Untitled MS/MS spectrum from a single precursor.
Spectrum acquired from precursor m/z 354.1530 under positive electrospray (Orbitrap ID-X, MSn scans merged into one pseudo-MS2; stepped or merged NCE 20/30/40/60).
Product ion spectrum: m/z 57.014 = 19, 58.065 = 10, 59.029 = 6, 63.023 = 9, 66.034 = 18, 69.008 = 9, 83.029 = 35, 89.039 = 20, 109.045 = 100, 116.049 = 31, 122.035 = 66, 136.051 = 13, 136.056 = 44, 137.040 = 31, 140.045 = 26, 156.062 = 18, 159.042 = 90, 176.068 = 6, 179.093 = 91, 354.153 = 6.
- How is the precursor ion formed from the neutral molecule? [M+H]+
- What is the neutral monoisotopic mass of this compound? 353.1463
- MS2 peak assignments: 179.093 C8H11N4O+, 159.042 C8H6F3+, 136.056 C8H7FN+, 122.035 C5H4N3O+, 109.045 C7H6F+
- Formula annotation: C16H18F3N5O
- Proposed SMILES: CN1CCn2nc(NC(=O)NCc3ccccc3C(F)(F)F)cc2C1
